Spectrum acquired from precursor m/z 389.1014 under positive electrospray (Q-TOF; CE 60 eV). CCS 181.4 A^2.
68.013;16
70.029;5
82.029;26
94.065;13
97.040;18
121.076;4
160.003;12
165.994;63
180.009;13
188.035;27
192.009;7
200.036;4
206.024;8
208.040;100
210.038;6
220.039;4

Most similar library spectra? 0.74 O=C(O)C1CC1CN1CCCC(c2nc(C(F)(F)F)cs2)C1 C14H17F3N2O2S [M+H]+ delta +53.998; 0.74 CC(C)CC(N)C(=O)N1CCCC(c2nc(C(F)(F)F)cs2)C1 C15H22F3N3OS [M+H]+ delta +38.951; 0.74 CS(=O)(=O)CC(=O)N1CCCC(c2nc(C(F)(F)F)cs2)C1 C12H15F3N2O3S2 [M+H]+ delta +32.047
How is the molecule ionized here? [M+H]+
Write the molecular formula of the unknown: C14H15F3N6O2S
Main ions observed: 208.040 C8H9F3NS+; 165.994 C5H3F3NS+; 82.029 C4H4NO+
The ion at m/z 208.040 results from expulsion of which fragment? C6H7N5O2
Write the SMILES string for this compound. C1C(c2nc(C(F)(F)F)cs2)CCCN1C(=O)c1cn(CC(N)=O)nn1
